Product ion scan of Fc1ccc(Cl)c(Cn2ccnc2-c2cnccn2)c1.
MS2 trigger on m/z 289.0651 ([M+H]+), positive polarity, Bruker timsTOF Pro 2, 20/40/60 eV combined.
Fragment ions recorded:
143.0067 (100)
289.0659 (45)
107.0301 (12)
108.0377 (7)
116.9911 (4)
83.0304 (2)
